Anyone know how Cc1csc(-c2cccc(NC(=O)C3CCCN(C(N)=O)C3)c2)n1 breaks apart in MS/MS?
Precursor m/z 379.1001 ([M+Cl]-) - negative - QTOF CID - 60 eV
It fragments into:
304.1146 : 2; 300.1256 : 2; 300.1171 : 8; 189.0487 : 100; 117.0448 : 3;
85.0303 : 3; 83.0497 : 8
Ion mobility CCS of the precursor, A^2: 195.7
